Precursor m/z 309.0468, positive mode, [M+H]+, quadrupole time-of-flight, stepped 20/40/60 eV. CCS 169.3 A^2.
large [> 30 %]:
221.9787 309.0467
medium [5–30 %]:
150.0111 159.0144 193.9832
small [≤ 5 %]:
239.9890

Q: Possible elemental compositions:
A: C11H11ClF6O (-2.4 ppm), C14H13ClN2O2S (+2.9 ppm), C10H3F3N8O (+4.3 ppm), C15H5F5N2 (+7.3 ppm); 87 CHNOPSFCl formulas within 10 ppm
Q: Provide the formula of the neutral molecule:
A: C14H13ClN2O2S
Q: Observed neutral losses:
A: C4H9NO (morpholine) to 221.9787
Q: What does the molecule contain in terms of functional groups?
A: amide; benzene ring; morpholine; thiazole; aryl chloride
Q: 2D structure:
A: O=C(c1csc(-c2cccc(Cl)c2)n1)N1CCOCC1
Q: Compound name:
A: 4-[2-(3-chlorophenyl)-1,3-thiazole-4-carbonyl]morpholine
